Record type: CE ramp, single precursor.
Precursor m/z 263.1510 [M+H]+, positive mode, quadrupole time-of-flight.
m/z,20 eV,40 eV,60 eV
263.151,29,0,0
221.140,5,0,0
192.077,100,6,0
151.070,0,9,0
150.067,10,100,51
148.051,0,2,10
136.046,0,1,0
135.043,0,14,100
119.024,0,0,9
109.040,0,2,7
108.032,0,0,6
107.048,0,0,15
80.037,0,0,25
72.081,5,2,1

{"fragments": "192.077 C9H10N3O2+; 150.067 C7H8N3O+; 80.037 C4H4N2+", "formula": "C13H18N4O2", "smiles": "CC(=O)N(C)c1ccc(NC(=O)N2CCCC2)cn1"}
